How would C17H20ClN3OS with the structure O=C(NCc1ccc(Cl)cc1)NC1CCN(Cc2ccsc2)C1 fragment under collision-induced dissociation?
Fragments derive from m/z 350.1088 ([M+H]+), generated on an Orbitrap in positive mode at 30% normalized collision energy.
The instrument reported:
183.0948 <100>
97.0104 <56>
350.1081 <8>
166.0683 <6>
209.0742 <6>
86.0962 <3>
85.0758 <3>
